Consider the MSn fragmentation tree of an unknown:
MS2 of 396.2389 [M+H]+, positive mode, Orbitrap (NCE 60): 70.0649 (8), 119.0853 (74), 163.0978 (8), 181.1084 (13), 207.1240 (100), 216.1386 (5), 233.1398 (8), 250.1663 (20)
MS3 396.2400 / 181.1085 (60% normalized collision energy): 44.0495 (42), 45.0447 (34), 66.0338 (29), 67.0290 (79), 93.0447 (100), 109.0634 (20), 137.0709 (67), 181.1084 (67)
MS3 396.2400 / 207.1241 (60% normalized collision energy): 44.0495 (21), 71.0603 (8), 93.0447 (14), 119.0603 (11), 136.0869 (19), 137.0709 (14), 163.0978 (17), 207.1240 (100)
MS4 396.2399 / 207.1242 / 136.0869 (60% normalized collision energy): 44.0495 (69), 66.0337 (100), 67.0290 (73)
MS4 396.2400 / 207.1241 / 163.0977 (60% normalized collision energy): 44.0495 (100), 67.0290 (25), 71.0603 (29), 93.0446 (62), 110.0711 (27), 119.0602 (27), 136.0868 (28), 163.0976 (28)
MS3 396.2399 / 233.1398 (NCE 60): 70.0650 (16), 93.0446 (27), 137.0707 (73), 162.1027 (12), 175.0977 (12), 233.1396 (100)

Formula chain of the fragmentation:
C22H30N5O2+, minus C14H17NO gives C8H13N4O+
C22H30N5O2+, minus C12H15NO gives C10H15N4O+, minus C3H5NO gives C7H10N3+
C22H30N5O2+, minus C12H15NO gives C10H15N4O+, minus C2H4O gives C8H11N4+
C22H30N5O2+, minus C10H13NO gives C12H17N4O+
{"formula": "C22H29N5O2", "smiles": "CCc1cccc(CC(=O)N2CCN(c3cc(N4CCOCC4)ncn3)CC2)c1"}
